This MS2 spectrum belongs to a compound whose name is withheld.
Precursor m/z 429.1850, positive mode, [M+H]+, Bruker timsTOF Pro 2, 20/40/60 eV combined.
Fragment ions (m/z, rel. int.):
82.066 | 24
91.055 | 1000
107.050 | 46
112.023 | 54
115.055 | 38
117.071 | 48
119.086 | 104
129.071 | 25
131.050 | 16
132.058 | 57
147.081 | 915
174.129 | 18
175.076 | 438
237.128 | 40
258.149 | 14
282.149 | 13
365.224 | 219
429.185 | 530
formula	C23H28N2O4S
smiles	COc1ccccc1C1(C(=O)NC2CCN(S(=O)(=O)Cc3ccccc3)CC2)CC1
